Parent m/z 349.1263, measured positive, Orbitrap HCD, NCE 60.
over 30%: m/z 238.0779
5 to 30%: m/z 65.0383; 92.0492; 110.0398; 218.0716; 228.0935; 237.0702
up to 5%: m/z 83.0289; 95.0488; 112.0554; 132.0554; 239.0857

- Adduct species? [M+H]+
- Candidate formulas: C20H14F2N4 (+1.1 ppm), C17H15F3N4O (-2.2 ppm), C16H22F2O4S (-4.8 ppm); 45 CHNOPSFCl formulas within 5 ppm
- Which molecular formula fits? C20H14F2N4
- Annotate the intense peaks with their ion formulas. 238.0779 C14H9FN3+, 218.0716 C14H8N3+, 112.0554 C6H7FN+, 110.0398 C6H5FN+, 92.0492 C6H6N+
- Contained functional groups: aniline nitrogen, benzene ring, aryl fluoride
- Suggested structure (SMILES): Fc1ccc(Nc2nc3ccccc3nc2Nc2ccc(F)cc2)cc1
